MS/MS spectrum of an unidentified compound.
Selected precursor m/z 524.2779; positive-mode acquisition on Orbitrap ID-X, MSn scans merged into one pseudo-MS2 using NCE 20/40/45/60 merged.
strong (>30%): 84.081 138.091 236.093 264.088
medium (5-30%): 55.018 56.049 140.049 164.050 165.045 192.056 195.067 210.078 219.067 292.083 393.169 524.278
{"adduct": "[M+H]+", "precursor_ion": "C30H34N7O2+", "fragments": "264.088 C14H10N5O+, 236.093 C13H10N5+, 84.081 C5H10N+", "diagnostic_ions": "84.081 = tetrahydropyridinium (piperidine type)", "formula": "C30H33N7O2", "rdbe": "18", "smiles": "C=CC(=O)N1CCCC(n2nc(-c3cccc(C(=O)Nc4ccc(C(C)C)c(C)c4)c3)c3c(N)ncnc32)C1", "name": "Discontinued See A191400"}
